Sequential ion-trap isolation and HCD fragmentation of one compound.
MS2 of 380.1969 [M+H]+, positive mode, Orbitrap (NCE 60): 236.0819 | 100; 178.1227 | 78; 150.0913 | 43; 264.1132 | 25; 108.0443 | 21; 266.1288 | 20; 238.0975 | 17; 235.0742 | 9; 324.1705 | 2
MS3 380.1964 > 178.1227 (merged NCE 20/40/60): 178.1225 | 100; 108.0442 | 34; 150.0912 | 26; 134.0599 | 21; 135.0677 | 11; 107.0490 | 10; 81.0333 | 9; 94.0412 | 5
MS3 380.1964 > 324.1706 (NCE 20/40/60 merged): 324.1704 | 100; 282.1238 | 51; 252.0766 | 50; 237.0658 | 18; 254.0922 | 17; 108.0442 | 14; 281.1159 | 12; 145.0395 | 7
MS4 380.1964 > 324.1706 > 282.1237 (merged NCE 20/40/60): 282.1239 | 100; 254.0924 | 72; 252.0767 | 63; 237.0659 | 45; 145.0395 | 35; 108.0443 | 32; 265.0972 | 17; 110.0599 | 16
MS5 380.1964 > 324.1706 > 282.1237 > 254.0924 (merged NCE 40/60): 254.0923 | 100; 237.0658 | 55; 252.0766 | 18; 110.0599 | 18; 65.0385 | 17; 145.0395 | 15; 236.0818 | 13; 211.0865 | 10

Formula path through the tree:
C22H26N3O3+ -(C11H10N2O2)-> C11H16NO+
C22H26N3O3+ -(C3H4O)-> C19H22N3O2+ -(C3H6)-> C16H16N3O2+ -(C2H4)-> C14H12N3O2+
Composition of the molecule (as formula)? C22H25N3O3. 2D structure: c1ccc2nc(C(=O)OCC)nc(N(CCC)c3ccc(OCC)cc3)c2c1.
